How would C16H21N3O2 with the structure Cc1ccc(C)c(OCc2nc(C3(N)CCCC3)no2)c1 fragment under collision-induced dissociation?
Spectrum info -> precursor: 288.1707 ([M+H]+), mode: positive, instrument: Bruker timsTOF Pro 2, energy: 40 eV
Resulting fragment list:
| m/z | rel. int. | ion |
|---|---|---|
| 67.0551 | 71 | C5H7+ |
| 77.0395 | 90 | C6H5+ |
| 79.0550 | 114 | C6H7+ |
| 84.0815 | 999 | C5H10N+ |
| 91.0549 | 28 | C7H7+ |
| 92.0501 | 21 |  |
| 94.0658 | 55 |  |
| 103.0549 | 88 | C8H7+ |
| 105.0705 | 748 | C8H9+ |
| 107.0497 | 22 | C7H7O+ |
| 107.0864 | 48 | C8H11+ |
| 109.0767 | 52 | C6H9N2+ |
| 121.0752 | 73 | C7H9N2+ |
| 122.0741 | 43 |  |
| 135.0809 | 206 | C9H11O+ |
| 150.0791 | 66 | C8H10N2O+ |
